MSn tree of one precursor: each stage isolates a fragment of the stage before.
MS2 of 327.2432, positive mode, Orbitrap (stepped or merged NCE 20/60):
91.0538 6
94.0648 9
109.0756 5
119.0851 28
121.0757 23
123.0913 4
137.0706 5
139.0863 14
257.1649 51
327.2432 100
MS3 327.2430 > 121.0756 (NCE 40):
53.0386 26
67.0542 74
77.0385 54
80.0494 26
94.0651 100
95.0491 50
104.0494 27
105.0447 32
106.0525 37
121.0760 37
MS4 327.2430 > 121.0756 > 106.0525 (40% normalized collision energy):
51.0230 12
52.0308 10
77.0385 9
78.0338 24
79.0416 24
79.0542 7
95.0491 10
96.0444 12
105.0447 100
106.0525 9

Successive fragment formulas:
C21H31N2O+ -(C14H22O)-> C7H9N2+ -(CH3)-> C6H6N2+
Question: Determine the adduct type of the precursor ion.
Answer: [M+H]+
Question: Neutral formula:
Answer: C21H30N2O
Question: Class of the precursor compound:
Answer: Organic oxygen compounds > Organooxygen compounds > Ethers
Question: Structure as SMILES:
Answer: CCC(CC)Nc1cc(C)nc(Oc2c(C)cc(C)cc2C)c1C
